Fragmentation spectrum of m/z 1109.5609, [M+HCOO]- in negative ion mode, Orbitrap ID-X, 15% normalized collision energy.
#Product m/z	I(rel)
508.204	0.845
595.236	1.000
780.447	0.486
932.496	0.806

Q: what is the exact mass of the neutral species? 1064.5641
Which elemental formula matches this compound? C50H80N8O17
